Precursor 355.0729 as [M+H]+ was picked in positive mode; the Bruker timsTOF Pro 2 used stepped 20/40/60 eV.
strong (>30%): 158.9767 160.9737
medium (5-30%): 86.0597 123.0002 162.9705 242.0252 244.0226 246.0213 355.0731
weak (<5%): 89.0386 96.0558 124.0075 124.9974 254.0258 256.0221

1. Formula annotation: C15H16Cl2N4O2
2. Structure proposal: O=C(Nc1ccnn1Cc1ccc(Cl)cc1Cl)C1CNCCO1
